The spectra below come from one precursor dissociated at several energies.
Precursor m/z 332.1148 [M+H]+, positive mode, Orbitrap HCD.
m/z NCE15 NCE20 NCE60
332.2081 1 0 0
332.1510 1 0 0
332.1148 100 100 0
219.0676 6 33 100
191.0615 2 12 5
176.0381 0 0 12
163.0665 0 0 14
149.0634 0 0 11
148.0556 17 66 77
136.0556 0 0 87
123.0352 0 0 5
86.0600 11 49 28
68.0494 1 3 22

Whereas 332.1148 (C15H15FN5O3+) is the most intense fragment under gentle conditions, 219.0676 (C10H8FN4O+) prevails under harsh ones.
{"formula": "C15H14FN5O3", "smiles": "Cc1c(N2C(=O)C3CC(O)CN3C2=O)nnn1-c1ccc(F)cc1"}
